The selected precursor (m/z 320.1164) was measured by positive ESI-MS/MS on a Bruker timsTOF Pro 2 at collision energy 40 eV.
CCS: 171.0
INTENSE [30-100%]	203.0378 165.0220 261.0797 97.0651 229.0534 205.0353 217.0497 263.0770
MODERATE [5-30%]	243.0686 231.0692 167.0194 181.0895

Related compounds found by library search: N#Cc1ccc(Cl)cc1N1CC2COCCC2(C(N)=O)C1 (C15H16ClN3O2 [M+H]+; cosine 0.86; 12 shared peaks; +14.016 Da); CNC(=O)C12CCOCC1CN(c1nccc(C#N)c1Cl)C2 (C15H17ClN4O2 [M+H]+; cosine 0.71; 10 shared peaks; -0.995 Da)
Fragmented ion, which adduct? [M+H]+
Possible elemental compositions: C8H20Cl2FN7O (+0.3 ppm), C16H18ClN3O2 (+1.2 ppm), C11H19Cl2N7 (+3.8 ppm), C9H20F3N5S2 (-6.6 ppm), C13H22ClN3O2S (-9.4 ppm); 55 CHNOPSFCl formulas within 10 ppm
Provide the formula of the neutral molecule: C16H18ClN3O2
Main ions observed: 261.0797 C14H14ClN2O+, 243.0686 C14H12ClN2+, 231.0692 C13H12ClN2+, 229.0534 C13H10ClN2+, 203.0378 C11H8ClN2+, 165.0220 C8H6ClN2+, 97.0651 C6H9O+
Resolved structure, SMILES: CNC(=O)C12CCOCC1CN(c1cc(Cl)ccc1C#N)C2
Compound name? (3aR,7aR)-2-(5-chloro-2-cyanophenyl)-N-methyl-octahydropyrano[3,4-c]pyrrole-7a-carboxamide
